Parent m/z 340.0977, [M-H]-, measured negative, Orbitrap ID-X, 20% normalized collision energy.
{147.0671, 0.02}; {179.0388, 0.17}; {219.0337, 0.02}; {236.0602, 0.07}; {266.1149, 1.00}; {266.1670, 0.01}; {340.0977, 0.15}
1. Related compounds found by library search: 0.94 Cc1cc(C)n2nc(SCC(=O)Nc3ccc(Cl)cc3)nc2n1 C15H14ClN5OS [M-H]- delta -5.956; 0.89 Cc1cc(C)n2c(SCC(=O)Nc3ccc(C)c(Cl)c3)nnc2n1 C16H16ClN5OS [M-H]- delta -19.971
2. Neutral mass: 341.1059
3. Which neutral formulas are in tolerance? C14H17ClFN5O2 (-1.5 ppm), C16H16N5O2P (+2.4 ppm), C15H15N7OS (-2.6 ppm), C17H24ClNS2 (+3.2 ppm); 39 CHNOPSFCl formulas within 5 ppm
4. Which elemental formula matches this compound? C15H15N7OS
5. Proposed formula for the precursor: C15H14N7OS-
6. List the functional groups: amide; thioether; pyridine; pyrimidine
7. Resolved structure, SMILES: Cc1cc(C)nc2nc(SCC(=O)NN=Cc3cccnc3)nn12
